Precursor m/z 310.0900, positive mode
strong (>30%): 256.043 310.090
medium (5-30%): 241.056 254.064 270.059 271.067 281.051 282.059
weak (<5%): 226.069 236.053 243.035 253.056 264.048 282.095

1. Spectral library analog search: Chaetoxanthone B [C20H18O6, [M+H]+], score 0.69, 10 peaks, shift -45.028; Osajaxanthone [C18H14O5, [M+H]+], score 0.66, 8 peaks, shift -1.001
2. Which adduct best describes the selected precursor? [M+H]+
3. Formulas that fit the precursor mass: C9H17FN5O2PS (+0.9 ppm), C18H15NO2S (+1.2 ppm), C9H19Cl2F2N3O2 (+1.6 ppm), C13H10F3N5O (-3.3 ppm); 23 CHNOPSFCl formulas within 5 ppm
4. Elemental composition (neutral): C18H15NO2S
5. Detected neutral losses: C2H4 (ethylene) to 282.059
6. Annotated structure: c1(-c2ccc(OCC#C)c(OCC)c2)nc2ccccc2s1
7. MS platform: Orbitrap ID-X
8. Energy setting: NCE 20%
